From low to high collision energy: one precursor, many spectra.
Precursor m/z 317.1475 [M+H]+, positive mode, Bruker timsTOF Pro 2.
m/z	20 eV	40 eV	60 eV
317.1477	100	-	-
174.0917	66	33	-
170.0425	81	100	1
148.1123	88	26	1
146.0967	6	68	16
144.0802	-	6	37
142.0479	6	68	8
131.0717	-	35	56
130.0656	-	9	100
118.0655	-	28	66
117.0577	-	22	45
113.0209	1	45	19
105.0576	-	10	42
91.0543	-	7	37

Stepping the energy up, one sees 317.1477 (C15H20F3N2O2+) lose its lead to 130.0656 (C9H8N+).
{"fragments": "174.0917 C11H12NO+, 170.0425 C5H7F3NO2+, 148.1123 C10H14N+, 146.0967 C10H12N+, 144.0802 C10H10N+, 142.0479 C4H7F3NO+, 130.0656 C9H8N+, 118.0655 C8H8N+", "formula": "C15H19F3N2O2", "smiles": "CN(CC(O)C(F)(F)F)C(=O)c1cc(C2CC2)[nH]c1C1CC1"}
